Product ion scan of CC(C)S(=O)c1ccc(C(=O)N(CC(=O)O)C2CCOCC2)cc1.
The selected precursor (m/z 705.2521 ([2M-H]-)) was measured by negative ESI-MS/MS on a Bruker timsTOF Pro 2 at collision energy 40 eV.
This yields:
>30%: m/z 310.0757
5-30%: m/z 167.0537 280.1361
<5%: m/z 109.0121 238.0919 266.0844
CCS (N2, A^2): 260.7
